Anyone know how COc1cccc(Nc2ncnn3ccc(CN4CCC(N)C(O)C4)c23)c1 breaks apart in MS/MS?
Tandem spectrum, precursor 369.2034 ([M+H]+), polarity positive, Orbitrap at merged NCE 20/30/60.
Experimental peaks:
strong (>30%): 253.1086
medium (5-30%): 196.0634 209.0826 210.0904 211.0745 238.0856 369.2031
weak (<5%): 168.0685 183.0794 221.0828 237.0778
